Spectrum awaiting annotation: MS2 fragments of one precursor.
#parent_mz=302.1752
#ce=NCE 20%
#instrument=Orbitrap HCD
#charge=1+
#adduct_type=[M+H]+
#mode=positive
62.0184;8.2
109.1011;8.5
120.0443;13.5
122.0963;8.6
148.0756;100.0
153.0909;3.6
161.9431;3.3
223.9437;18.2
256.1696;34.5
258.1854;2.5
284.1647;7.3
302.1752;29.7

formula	C18H23NO3
name	N-ethyl-4,7,7-trimethyl-3-oxo-N-phenyl-2-oxabicyclo[2.2.1]heptane-1-carboxamide
smiles	CCN(C(=O)C12CCC(C)(C(=O)O1)C2(C)C)c1ccccc1
